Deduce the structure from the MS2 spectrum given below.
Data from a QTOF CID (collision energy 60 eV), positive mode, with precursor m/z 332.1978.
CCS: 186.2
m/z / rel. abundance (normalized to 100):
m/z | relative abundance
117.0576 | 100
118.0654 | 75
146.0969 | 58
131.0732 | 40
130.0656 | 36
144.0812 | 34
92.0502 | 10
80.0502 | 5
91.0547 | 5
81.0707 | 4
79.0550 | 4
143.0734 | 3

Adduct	[M+H]+
Neutral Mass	331.1896
Precursor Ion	C18H26N3O3+
Fragments	146.0969 C10H12N+, 131.0732 C9H9N+, 130.0656 C9H8N+, 118.0654 C8H8N+, 117.0576 C8H7N+
Formula	C18H25N3O3
Rdbe	8
Groups	carboxylic acid; urea; pyridine
Name	4-({[cyclobutyl(pyridin-2-yl)methyl]carbamoyl}amino)cyclohexane-1-carboxylic acid
Smiles	O=C(NC1CCC(C(=O)O)CC1)NC(c1ccccn1)C1CCC1
